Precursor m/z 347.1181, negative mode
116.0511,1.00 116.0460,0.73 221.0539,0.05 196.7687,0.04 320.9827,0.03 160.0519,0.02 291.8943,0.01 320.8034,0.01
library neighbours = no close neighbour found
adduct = [M-H]-
formula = C16H20N4O3S
smiles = CS(=O)(=O)N1CCC(CNC(=O)c2ccnn2-c2ccccc2)C1
instrument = Bruker timsTOF Pro 2
collision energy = 60 eV
ccs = 203.1
